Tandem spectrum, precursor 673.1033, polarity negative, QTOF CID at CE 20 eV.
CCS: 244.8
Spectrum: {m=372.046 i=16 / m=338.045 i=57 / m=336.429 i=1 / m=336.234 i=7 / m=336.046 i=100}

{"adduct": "[2M-H]-", "formula": "C16H16ClNO3S"}
